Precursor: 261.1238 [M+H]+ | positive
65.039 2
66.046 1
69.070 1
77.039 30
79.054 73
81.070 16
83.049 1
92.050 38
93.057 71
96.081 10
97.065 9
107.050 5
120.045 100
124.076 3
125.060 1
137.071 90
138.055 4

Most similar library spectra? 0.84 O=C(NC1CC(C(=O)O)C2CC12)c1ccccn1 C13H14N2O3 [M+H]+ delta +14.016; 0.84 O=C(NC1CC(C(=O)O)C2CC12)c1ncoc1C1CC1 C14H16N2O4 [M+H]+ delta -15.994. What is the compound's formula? C14H16N2O3. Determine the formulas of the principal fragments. 137.071 C7H9N2O+; 120.045 C7H6NO+; 79.054 C6H7+. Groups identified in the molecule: carboxylic acid; amide; pyridine. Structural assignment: O=C(Cc1cccnc1)NC1CC(C(=O)O)C2CC12. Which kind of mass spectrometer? Bruker timsTOF Pro 2. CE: 40 eV. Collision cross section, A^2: 166.4.
